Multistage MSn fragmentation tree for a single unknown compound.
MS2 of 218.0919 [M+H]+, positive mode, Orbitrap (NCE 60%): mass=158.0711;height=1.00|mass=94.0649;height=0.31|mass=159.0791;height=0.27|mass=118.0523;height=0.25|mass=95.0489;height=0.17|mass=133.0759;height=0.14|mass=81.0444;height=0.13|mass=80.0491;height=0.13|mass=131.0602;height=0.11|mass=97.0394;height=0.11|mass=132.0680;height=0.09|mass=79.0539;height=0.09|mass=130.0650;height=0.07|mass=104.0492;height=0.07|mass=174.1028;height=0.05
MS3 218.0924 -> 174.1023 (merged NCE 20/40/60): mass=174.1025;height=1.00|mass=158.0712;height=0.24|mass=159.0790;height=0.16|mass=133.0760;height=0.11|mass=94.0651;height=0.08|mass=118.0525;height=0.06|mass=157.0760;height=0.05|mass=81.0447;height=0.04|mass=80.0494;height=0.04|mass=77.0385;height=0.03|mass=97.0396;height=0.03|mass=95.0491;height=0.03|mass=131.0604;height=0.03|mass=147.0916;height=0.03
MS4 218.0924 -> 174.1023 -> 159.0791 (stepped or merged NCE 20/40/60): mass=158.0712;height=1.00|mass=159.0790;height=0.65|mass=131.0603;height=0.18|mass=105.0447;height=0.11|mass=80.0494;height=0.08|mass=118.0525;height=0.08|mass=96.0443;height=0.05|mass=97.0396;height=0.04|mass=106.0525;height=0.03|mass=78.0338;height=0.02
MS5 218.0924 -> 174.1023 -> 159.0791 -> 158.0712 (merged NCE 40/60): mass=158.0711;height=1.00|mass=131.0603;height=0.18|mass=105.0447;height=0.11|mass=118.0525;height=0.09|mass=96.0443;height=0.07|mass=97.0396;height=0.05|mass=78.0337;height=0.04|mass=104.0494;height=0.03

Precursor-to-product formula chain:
C11H12N3O2+ -(CO2)-> C10H12N3+ -(CH3)-> C9H9N3+ -(H)-> C9H8N3+
Question: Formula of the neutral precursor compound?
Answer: C11H11N3O2
Question: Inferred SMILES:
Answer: Cc1cc(C(=O)O)c(C)n1-c1ncccn1
Question: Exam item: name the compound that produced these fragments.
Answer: 2,5-dimethyl-1-(pyrimidin-2-yl)-1H-pyrrole-3-carboxylic acid
